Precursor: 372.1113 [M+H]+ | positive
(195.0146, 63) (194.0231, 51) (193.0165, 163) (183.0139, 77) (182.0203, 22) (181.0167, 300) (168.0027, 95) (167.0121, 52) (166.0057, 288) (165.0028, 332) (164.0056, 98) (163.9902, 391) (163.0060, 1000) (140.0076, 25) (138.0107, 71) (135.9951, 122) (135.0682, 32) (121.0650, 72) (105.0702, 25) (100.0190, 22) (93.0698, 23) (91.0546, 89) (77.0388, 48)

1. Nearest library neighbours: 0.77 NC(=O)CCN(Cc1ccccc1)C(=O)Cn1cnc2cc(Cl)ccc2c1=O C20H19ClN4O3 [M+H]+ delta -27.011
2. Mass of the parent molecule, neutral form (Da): 371.1037
3. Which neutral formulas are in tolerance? C19H18ClN3O3 (+1.0 ppm), C9H18F5N5O3S (-2.8 ppm), C11H15FN9O3P (+5.6 ppm); 116 CHNOPSFCl formulas within 10 ppm
4. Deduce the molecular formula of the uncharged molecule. C19H18ClN3O3
5. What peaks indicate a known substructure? 77.0388 = phenyl
6. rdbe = 12
7. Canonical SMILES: Cc1cccc(OCCNC(=O)Cn2cnc3ccc(Cl)cc3c2=O)c1
8. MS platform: Bruker timsTOF Pro 2
9. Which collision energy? 60 eV
10. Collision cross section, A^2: 183.6
